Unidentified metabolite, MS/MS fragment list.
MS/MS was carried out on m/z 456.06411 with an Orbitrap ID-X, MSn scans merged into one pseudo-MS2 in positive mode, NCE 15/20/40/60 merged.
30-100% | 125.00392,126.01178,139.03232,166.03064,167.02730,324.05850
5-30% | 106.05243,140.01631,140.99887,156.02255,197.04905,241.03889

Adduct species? [M+H]+. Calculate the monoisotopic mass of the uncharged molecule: 455.0569. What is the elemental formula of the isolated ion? C16H18N5O7S2+. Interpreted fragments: 324.05850 C12H14N5O2S2+, 241.03889 C8H9N4O3S+, 167.02730 C7H7N2OS+, 166.03064 C6H6N4S+, 156.02255 C5H6N3OS+, 140.01631 C6H6NOS+, 126.01178 C4H4N3S+, 125.00392 C4H3N3S+. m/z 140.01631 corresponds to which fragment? C6H6NOS+. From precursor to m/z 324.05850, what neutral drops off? C4H4O5. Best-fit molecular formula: C16H17N5O7S2. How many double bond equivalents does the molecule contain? 11. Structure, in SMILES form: CON=C(C(=O)NC1C(=O)N2C(C(=O)O)=C(COC(C)=O)CSC12)c1csc(N)n1. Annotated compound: cefotaxime.
